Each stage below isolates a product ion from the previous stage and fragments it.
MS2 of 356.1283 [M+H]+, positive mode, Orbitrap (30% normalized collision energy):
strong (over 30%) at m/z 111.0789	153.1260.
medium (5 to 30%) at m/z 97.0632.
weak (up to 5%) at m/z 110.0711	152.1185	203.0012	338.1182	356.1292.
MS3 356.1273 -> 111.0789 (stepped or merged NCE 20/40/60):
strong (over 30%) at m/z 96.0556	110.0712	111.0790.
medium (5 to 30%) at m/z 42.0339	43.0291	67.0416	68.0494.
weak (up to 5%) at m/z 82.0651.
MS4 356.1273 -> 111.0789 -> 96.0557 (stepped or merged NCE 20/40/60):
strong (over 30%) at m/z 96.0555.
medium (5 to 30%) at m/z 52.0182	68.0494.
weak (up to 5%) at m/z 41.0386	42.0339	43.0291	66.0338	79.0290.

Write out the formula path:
C15H22N3O5S+ -(C10H13O5S)-> C5H9N3+ -(CH3)-> C4H6N3+
formula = C15H21N3O5S
smiles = CCCC(C)c1cc(NS(=O)(=O)c2cc(C(=O)OC)oc2C)n[nH]1
